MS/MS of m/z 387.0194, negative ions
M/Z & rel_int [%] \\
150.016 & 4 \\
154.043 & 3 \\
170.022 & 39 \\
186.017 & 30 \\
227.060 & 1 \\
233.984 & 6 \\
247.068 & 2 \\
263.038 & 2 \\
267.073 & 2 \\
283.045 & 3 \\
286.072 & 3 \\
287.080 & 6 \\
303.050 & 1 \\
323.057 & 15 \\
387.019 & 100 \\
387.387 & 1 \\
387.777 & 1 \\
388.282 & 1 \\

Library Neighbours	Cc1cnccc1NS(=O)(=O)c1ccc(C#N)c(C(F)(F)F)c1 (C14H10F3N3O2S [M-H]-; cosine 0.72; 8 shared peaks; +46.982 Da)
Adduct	[M-H]-
Neutral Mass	388.0260
Formula	C16H12ClF3N2O2S
Fragments	233.984 C8H3F3NO2S-, 170.022 C8H3F3N-, 154.043 C8H9ClN-, 150.016 C8H2F2N-
Groups	aniline nitrogen, nitrile, sulfonamide, benzene ring, trifluoromethyl, aryl chloride
Smiles	Cc1cc(C)c(NS(=O)(=O)c2ccc(C#N)c(C(F)(F)F)c2)c(Cl)c1
Instrument	Bruker timsTOF Pro 2
Collision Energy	20/40/60 eV combined
Ccs	186.8
